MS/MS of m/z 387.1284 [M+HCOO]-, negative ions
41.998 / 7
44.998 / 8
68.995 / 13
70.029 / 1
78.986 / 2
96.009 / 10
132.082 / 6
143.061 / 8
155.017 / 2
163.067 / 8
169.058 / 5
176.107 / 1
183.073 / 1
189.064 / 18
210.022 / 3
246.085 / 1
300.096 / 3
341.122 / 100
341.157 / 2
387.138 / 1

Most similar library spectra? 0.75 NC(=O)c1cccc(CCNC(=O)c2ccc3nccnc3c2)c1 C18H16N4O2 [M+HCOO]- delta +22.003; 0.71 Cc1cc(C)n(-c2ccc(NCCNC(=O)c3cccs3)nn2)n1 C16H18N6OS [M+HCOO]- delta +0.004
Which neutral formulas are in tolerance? C15H17F3N4O2 (-0.5 ppm), C13H22N6OS2 (+1.6 ppm), C11H24FN4O3PS (+3.3 ppm); 36 CHNOPSFCl formulas within 5 ppm
What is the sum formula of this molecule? C15H17F3N4O2
Can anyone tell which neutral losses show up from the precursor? CH2O2 (formic acid from the adduct) to 341.122
Identify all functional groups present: amide, pyrazole, trifluoromethyl
Structure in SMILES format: Cc1cc(CNC(=O)Cn2nc(C(F)(F)F)c3c2CCCC3)on1
MS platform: Orbitrap ID-X, MSn scans merged into one pseudo-MS2
Collision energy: stepped or merged NCE 15/20/40/60
